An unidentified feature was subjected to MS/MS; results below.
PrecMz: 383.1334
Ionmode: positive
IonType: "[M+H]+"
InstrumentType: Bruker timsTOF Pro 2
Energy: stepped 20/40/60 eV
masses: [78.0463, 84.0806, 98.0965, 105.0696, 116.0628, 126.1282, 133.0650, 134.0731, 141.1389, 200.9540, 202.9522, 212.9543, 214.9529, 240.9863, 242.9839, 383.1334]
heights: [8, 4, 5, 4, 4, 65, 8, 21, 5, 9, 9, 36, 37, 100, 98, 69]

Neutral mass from [M+H]+: 383.1334 - 1.0073 = 382.1261 Da.
The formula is C18H27BrN2O2 (+1.4 ppm, RDBE 6).
Consistent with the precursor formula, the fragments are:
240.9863 C10H10BrO2+, loss of C8H18N2
212.9543 C8H6BrO2+, loss of C10H22N2
200.9540 C7H6BrO2+, loss of C11H22N2
134.0731 C9H10O+, loss of C9H18BrN2O
126.1282 C8H16N+, loss of C10H12BrNO2
Substructures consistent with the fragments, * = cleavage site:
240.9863 *Cc1cc(Br)c2c(c1)OCCCO2
126.1282 *C1CCN(CCC)CC1
Verdict: CCCN1CCC(NCc2cc(Br)c3c(c2)OCCCO3)CC1 (formula C18H27BrN2O2).
